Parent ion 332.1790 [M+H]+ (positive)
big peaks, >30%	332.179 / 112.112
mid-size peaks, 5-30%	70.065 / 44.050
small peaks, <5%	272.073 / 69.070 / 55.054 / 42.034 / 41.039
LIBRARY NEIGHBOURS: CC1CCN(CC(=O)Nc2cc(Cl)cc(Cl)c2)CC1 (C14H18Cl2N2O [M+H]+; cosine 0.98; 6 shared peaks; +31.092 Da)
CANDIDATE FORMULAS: C10H21N9O4 (+0.2 ppm), C18H25N3OS (-0.3 ppm), C8H23F2N9OS (+0.9 ppm), C15H23F2N3O3 (+2.9 ppm); 17 CHNOPSFCl formulas within 5 ppm
FORMULA: C18H25N3OS
FRAGMENTS: 112.112 C7H14N+; 70.065 C4H8N+; 44.050 C2H6N+
RDBE: 8
GROUPS: amide; tertiary amine; nitrile; piperidine; thiophene
SMILES: C(C(=O)Nc1sc2c(c1C#N)C(C)CCC2)N1CCC(C)CC1
INSTRUMENT: Orbitrap ID-X, MSn scans merged into one pseudo-MS2
COLLISION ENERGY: NCE 15/20/40/45/60 merged
